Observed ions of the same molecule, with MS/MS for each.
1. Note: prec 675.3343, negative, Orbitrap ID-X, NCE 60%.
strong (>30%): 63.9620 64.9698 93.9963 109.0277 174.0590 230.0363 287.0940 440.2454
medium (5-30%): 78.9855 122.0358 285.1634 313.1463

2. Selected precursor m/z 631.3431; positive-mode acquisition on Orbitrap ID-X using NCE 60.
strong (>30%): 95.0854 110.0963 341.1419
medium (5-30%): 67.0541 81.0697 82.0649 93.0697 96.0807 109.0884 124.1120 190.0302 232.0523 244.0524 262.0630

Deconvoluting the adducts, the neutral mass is 630.3361 from 675.3343 as [M+HCOO]-; 630.3358 from 631.3431 as [M+H]+.
What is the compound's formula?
C32H47FN6O4S
What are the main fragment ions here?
from the [M+H]+ precursor, 341.1419 C18H18FN4O2+; 232.0523 C11H7FN3O2+; 110.0963 C7H12N+; 95.0854 C7H11+; 67.0541 C5H7+
Deduced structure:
C1(CN2CCC3(CC2)CN(c2ncncc2Oc2ccc(F)cc2C(=O)N(C(C)C)C(C)C)C3)CCC(NS(C)(=O)=O)CC1
